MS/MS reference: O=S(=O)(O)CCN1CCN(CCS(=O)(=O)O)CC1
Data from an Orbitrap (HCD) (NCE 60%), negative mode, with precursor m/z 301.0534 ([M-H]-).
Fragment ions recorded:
79.9569 [65] [O3S-] 80.9647 [9] [HO3S-] 106.9805 [7] [C2H3O3S-] 136.0071 [3] [C3H6NO3S-] 150.0228 [4] [C4H8NO3S-] 193.0648 [100] [C6H13N2O3S-]
